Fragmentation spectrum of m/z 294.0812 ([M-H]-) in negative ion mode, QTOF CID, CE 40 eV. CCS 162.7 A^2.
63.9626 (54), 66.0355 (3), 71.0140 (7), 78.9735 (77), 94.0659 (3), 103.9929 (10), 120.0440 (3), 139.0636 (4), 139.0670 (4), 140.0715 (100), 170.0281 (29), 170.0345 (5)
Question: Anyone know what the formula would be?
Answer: C14H17NO4S
Question: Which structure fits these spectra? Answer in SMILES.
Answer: O=C(O)C1CC1C1CC1NS(=O)(=O)Cc1ccccc1
Question: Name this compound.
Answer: (1RS,1'RS&,2RS,2'RS&)-2'-(phenylmethanesulfonamido)-[1,1'-bi(cyclopropane)]-2-carboxylic acid
